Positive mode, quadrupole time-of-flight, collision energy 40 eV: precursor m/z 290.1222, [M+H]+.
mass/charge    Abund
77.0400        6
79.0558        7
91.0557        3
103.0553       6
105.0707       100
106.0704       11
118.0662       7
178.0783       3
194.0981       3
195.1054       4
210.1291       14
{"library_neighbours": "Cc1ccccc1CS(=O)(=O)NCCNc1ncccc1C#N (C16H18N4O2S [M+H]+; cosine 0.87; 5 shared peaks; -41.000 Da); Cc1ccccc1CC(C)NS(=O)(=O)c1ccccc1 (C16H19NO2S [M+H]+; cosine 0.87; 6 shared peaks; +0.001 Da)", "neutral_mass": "289.1136", "formula": "C16H19NO2S", "diagnostic_ions": "91.0557 = benzyl/tropylium; 77.0400 = phenyl", "smiles": "Cc1cccc(CNc2ccccc2CS(C)(=O)=O)c1"}
